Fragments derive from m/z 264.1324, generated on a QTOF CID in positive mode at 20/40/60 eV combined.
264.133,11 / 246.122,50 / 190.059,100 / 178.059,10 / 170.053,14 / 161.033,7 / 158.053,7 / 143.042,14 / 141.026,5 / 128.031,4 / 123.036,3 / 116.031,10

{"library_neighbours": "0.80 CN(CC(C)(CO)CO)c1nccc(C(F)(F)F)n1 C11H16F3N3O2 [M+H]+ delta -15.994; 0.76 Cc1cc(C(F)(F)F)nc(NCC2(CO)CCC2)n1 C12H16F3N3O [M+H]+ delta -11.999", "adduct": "[M+H]+", "formula": "C11H16F3N3O", "name": "1-{[4-methyl-6-(trifluoromethyl)pyrimidin-2-yl]amino}pentan-2-ol", "smiles": "CCCC(O)CNc1nc(C)cc(C(F)(F)F)n1"}
